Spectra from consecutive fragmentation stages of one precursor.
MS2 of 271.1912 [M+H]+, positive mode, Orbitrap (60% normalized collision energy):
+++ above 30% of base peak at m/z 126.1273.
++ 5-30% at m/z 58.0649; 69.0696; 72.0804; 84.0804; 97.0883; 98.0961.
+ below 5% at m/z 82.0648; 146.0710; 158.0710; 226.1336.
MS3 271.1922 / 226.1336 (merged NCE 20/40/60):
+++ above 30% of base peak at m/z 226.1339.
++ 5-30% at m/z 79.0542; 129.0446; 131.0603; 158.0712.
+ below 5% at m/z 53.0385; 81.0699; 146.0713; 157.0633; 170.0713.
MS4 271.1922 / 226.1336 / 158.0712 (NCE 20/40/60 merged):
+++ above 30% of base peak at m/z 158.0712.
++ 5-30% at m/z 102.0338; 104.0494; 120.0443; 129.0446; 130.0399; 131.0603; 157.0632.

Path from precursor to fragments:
C16H23N4+, minus C2H7N gives C14H16N3+, minus C5H8 gives C9H8N3+
Chemical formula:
C16H22N4
Enter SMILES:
CCN1CCC(CNc2ncnc3ccccc23)CC1
